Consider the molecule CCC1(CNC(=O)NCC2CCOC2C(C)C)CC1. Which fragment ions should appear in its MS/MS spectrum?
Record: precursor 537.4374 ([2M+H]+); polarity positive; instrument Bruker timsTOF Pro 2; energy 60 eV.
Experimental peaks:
67.0548 30
71.0491 5
81.0697 10
82.0641 5
83.0850 18
85.0381 12
100.1128 54
109.1016 100
112.1149 6
126.1295 6
127.1115 34
142.1211 6
143.1161 4
144.1379 43
170.1167 4
CCS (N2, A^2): 244.4
